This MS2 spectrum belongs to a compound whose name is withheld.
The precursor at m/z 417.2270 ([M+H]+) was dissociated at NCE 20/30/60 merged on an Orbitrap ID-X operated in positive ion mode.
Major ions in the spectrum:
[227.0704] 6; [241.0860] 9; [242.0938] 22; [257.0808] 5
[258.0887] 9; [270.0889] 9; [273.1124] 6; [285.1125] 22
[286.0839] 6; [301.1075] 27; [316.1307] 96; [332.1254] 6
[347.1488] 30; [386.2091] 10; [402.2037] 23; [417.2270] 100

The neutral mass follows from [M+H]+ as 417.2270 - 1.0073 = 416.2197 Da.
We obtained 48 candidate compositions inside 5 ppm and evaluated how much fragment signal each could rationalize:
C12H33ClN10O2S 0.0 ppm, 87%
C22H34F2O3S +0.1 ppm, 87%
C24H32O6 -0.4 ppm, 100%
Top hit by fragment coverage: C24H32O6 [-0.4 ppm, RDBE 9]
Given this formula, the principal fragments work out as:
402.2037 C23H30O6+, loss of a methyl radical (CH3)
347.1488 C19H23O6+, loss of C5H10
316.1307 C18H20O5+, loss of C6H13O
301.1075 C17H17O5+, loss of C7H16O
285.1125 C17H17O4+, loss of C7H16O2
Which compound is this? schisandrin A, C24H32O6, SMILES COc1c(OC)c(OC)cc2c1-c1c(cc(OC)c(OC)c1OC)CC(C)C(C)C2.
